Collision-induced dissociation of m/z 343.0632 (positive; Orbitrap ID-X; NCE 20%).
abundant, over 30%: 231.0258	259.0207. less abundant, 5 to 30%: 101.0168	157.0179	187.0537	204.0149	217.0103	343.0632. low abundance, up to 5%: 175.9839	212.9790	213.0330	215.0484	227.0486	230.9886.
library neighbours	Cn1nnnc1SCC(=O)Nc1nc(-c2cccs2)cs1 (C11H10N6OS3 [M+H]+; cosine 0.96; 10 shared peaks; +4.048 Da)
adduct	[M+H]+
neutral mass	342.0569
candidate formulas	C10H15F5O5S (-0.3 ppm), C12H12F5N2O2P (+0.8 ppm), C8H10ClF3N8O2 (-2.4 ppm), C11H14N6O3S2 (-2.8 ppm), C10H14Cl2F2N6O (-4.4 ppm); 65 CHNOPSFCl formulas within 5 ppm
formula	C11H14N6O3S2
fragments	259.0207 C9H11N2O3S2+, 231.0258 C8H11N2O2S2+, 230.9886 C7H7N2O3S2+, 187.0537 C7H11N2O2S+, 157.0179 C4H5N4OS+
smiles	n1c(NC(=O)CSc2nnnn2C)sc(C(=O)OCC)c1C
